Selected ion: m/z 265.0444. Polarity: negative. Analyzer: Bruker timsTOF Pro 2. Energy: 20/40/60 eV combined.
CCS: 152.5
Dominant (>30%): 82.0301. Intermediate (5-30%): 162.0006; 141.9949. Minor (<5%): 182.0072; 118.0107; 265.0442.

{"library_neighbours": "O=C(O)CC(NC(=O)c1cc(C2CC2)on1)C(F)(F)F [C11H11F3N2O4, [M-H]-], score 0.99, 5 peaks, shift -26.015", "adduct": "[M-H]-", "neutral_mass": "266.0514", "candidate_formulas": "C9H9F3N2O4 (+0.9 ppm), C14H12ClFO2 (+2.6 ppm), C12H11FN2O2S (-3.2 ppm), C10H5F3N6 (-4.1 ppm), C9H13Cl2FN4 (+5.8 ppm); 39 CHNOPSFCl formulas within 10 ppm", "formula": "C9H9F3N2O4", "fragments": "162.0006 C5H2F2NO3-, 141.9949 C5HFNO3-, 82.0301 C4H4NO-", "rdbe": "5", "smiles": "OC(=O)CC(NC(=O)c1cc(C)on1)C(F)(F)F"}
